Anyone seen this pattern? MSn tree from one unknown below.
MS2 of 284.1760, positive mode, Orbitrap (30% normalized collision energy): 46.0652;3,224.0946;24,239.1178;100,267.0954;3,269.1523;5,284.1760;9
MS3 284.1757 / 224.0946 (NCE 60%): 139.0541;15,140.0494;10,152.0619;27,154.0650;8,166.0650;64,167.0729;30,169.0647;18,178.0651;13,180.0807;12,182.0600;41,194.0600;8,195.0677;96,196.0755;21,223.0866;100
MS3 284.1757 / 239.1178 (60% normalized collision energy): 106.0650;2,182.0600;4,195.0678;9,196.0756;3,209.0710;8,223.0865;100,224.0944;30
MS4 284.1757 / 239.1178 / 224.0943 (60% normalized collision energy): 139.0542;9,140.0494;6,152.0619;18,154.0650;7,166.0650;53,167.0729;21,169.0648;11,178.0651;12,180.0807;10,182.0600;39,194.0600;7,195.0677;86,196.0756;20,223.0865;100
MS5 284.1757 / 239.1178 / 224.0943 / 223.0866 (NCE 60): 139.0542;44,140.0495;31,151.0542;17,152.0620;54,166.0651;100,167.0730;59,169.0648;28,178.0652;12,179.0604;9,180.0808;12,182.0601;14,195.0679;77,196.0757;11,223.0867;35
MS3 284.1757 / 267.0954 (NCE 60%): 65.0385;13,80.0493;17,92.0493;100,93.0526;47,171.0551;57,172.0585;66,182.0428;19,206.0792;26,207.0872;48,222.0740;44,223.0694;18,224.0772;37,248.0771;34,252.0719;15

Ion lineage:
C17H22N3O+, minus C3H10N gives C14H12N2O+
C17H22N3O+, minus C2H7N gives C15H15N2O+, minus CH3 gives C14H12N2O+, minus H gives C14H11N2O+
Adduct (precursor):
[M+H]+
Which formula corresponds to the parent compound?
C17H21N3O
What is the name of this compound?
Atglistatin
In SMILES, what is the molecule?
CN(C)C(=O)Nc1cccc(-c2ccc(N(C)C)cc2)c1
